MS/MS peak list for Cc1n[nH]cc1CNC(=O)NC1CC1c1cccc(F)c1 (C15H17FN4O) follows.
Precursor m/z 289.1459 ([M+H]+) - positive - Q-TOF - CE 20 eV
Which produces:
High (above 30% of base peak)	83.060 / 95.060 / 152.088 / 289.146
Mid (5-30%)	109.045 / 135.061 / 138.067
Low (below 5%)	114.092 / 195.093
Collision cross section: 175.6
